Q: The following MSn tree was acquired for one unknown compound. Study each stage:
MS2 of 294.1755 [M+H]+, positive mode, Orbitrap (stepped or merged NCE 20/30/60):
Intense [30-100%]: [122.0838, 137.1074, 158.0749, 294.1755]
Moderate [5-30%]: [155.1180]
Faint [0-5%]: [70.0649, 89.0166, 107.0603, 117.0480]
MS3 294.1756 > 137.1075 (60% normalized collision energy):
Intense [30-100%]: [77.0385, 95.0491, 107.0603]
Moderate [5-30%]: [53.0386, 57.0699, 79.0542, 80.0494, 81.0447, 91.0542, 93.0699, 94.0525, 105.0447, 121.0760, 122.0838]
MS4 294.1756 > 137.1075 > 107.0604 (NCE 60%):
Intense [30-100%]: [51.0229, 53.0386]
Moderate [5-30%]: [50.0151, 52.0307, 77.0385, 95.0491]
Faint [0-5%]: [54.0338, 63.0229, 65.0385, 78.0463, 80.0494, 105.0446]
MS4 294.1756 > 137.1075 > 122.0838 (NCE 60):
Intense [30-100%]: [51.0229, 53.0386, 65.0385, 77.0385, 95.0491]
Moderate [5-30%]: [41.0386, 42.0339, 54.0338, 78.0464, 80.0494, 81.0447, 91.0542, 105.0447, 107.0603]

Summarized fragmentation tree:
C14H24N5S+ -(C6H11N3S)-> C8H13N2+ -(C2H6)-> C6H7N2+
C14H24N5S+ -(C6H11N3S)-> C8H13N2+ -(CH3)-> C7H10N2+
Formula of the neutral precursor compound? C14H23N5S
What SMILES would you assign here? CCCc1nsc(N(C)Cc2cc(C(C)(C)C)n[nH]2)n1
